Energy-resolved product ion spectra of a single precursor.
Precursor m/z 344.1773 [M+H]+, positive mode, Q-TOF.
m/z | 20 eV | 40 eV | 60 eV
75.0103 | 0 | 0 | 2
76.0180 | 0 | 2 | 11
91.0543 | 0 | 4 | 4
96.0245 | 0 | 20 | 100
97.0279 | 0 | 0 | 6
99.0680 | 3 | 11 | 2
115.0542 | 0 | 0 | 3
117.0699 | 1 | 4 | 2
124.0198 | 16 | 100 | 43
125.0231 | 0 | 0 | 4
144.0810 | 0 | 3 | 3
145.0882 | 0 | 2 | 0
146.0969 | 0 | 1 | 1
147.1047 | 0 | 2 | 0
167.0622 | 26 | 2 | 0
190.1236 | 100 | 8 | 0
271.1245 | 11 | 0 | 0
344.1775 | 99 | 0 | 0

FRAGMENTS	271.1245 C16H16FN2O+, 167.0622 C8H8FN2O+, 124.0198 C6H3FNO+, 99.0680 C5H9NO+, 96.0245 C5H3FN+, 76.0180 C5H2N+
FORMULA	C19H22FN3O2
SMILES	CN(CC1OCCN(C)C1c1ccccc1)C(=O)c1cncc(F)c1
NAME	5-fluoro-N-methyl-N-{[(2S,3S)-4-methyl-3-phenylmorpholin-2-yl]methyl}pyridine-3-carboxamide
